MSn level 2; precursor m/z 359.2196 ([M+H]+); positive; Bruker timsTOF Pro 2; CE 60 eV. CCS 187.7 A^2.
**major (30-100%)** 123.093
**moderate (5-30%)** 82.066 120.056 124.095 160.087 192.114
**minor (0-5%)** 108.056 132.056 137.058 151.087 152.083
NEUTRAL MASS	358.2117
FORMULA	C18H26N6O2
FRAGMENTS	160.087 C9H10N3+; 123.093 C7H11N2+; 120.056 C6H6N3+
RDBE	9
SMILES	COC1CC(CNC(=O)Cc2c(C)nn(C)c2C)N(c2ccncn2)C1
NAME	N-{[(2R,4R)-4-methoxy-1-(pyrimidin-4-yl)pyrrolidin-2-yl]methyl}-2-(1,3,5-trimethyl-1H-pyrazol-4-yl)acetamide
